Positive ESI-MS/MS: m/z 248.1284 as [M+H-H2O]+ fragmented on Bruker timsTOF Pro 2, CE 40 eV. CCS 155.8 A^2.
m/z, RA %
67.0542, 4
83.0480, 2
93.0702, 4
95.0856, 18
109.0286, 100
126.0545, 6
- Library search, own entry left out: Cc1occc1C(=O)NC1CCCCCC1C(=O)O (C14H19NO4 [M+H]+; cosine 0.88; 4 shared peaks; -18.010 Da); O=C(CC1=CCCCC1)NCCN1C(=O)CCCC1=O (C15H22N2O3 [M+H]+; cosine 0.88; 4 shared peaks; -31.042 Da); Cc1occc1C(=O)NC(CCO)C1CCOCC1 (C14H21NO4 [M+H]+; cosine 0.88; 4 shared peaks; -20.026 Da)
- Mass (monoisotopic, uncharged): 265.1314
- What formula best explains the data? C14H19NO4
- Interpreted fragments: 126.0545 C6H8NO2+, 109.0286 C6H5O2+, 95.0856 C7H11+, 93.0702 C7H9+, 67.0542 C5H7+
- Structure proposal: Cc1ccc(C(=O)NCC2(C(=O)O)CCCCC2)o1
- Record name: 1-{[(5-methylfuran-2-yl)formamido]methyl}cyclohexane-1-carboxylic acid
